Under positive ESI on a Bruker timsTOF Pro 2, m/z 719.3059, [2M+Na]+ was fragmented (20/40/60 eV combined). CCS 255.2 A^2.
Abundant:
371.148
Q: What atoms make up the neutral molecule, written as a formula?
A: C20H20N4O2
Q: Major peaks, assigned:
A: 371.148 C20H20N4NaO2+
